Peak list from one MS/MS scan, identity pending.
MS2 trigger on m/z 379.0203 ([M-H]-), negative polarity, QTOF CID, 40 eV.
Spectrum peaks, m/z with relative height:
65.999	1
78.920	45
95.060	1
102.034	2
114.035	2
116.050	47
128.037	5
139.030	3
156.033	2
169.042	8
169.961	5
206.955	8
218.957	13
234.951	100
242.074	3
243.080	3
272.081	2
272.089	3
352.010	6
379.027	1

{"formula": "C18H13BrN4O", "groups": "amide; nitrile; benzene ring; pyrazole; aryl bromide", "smiles": "Cc1cc(C#N)ccc1C(=O)Nc1cnn(-c2ccccc2Br)c1", "name": "N-[1-(2-bromophenyl)-1H-pyrazol-4-yl]-4-cyano-2-methylbenzamide"}
